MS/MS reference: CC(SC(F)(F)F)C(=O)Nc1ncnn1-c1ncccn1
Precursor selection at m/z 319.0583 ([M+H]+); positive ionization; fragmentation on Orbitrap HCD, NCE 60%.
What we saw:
strong (>30%): 121.051 [C5H5N4+] 163.073 [C6H7N6+] 128.998
medium (5-30%): 47.029 68.994 [CF3+] 97.039 136.062
weak (<5%): 95.035 [C3H3N4+] 67.029 113.046 [C3H5N4O+] 58.995 [C2H3S+]
